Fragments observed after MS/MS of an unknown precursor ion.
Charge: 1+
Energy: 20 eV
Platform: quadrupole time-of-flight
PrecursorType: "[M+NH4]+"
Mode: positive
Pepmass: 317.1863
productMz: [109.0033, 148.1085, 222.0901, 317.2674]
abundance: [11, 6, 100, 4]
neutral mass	299.1521
precursor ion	C18H25N2O3+
fragments	222.0901 C15H12NO+
formula	C18H21NO3
rdbe	9
groups	amide, methoxy, benzene ring
name	N-[3-(ethoxymethyl)phenyl]-2-methoxy-2-phenylacetamide
smiles	c1ccccc1C(OC)C(=O)Nc1cccc(COCC)c1
